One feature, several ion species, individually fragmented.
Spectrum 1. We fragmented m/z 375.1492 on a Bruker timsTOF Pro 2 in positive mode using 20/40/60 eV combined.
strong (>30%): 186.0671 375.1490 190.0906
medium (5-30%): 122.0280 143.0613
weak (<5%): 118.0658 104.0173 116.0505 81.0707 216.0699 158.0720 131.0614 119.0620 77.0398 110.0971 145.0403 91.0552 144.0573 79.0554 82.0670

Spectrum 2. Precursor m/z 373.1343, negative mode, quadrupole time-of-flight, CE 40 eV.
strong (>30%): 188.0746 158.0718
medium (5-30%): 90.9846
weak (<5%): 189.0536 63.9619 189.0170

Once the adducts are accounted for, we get 374.1419 from 375.1492 as [M+H]+; 374.1416 from 373.1343 as [M-H]-.
Deduce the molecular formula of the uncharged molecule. C18H22N4O3S
Q: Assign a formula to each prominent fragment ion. from the [M+H]+ precursor, 190.0906 C8H16NO2S+; 186.0671 C10H8N3O+; 143.0613 C9H7N2+; 122.0280 C3H8NO2S+; 118.0658 C8H8N+
What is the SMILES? O=C(Nc1ccn(-c2ccccc2)n1)N1CCC2(CCC2)S(=O)(=O)CC1
